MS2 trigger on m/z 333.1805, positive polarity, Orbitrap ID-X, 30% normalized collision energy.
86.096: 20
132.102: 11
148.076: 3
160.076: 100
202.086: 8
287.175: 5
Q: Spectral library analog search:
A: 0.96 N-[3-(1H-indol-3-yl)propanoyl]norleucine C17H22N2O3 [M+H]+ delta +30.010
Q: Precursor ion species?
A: [M+H]+
Q: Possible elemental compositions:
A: C18H24N2O4 (-1.2 ppm), C11H21FN8O3 (+3.5 ppm), C13H27F3N2O2S (-3.9 ppm), C8H26Cl2N10 (+4.0 ppm); 20 CHNOPSFCl formulas within 5 ppm
Q: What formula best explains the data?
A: C18H24N2O4
Q: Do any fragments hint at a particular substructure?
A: 86.096 = leucine/isoleucine immonium
Q: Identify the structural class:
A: Organic acids and derivatives > Carboxylic acids and derivatives > Amino acids, peptides, and analogues
Q: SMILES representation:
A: COc1cccc2ccn(CCC(=O)NC(CC(C)C)C(=O)O)c12
Q: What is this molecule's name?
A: (2S)-2-))3-(7-Methoxy-1H-indol-1-YL)propanoyl(amino-4-methylpentanoic acid
